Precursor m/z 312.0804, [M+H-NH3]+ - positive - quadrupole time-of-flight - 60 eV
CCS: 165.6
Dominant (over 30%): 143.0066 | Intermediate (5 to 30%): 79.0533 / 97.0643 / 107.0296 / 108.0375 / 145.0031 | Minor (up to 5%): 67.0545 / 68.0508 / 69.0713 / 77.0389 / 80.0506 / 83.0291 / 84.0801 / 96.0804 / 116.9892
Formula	C15H18ClFN2O3
Smiles	NC(=O)C1(CNC(=O)Cc2c(F)cccc2Cl)CCOCC1
